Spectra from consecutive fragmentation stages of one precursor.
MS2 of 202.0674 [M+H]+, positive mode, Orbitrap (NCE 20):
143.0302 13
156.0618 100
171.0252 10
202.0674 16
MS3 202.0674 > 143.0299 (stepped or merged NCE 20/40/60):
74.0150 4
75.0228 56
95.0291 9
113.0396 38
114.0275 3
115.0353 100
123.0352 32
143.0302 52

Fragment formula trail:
C9H10F2NO2+ -(C2H5NO)-> C7H5F2O+
FORMULA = C9H9F2NO2
SMILES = CNC(C(=O)O)c1cc(F)ccc1F
